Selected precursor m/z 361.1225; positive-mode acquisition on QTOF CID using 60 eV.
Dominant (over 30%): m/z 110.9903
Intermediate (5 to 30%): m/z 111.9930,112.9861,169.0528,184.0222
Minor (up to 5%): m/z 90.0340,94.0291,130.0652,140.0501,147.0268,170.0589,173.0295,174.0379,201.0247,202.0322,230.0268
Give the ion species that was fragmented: [M+H]+. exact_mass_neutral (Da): 360.1144. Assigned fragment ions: 184.0222 C11H6NS+; 170.0589 C11H8NO+; 140.0501 C10H6N+; 130.0652 C9H8N+; 110.9903 C5H3OS+. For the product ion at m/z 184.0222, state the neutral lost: C7H15NO4. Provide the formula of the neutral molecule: C18H20N2O4S. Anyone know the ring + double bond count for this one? 10. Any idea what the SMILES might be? COCC1CN(C(=O)c2cccc(NC(=O)c3cccs3)c2)CCO1.
